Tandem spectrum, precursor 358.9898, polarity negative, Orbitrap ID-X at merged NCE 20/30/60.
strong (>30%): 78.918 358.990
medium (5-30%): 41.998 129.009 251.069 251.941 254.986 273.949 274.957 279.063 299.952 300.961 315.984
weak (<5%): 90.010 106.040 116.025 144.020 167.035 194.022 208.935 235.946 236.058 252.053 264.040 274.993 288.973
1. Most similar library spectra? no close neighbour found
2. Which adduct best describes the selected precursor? [M-H]-
3. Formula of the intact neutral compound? C13H9BrN6O2
4. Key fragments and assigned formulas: 279.063 C13H7N6O2-, 264.040 C12H4N6O2-, 252.053 C12H6N5O2-, 251.069 C12H7N6O-, 208.935 C7H2BrN2O-, 129.009 C7HN2O-, 78.918 Br-, 41.998 CNO-
5. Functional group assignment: benzene ring, imidazole, pyrazole, aryl bromide
6. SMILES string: Cn1cc(-c2noc(-c3cc(Br)cc4[nH]c(=O)[nH]c34)n2)cn1
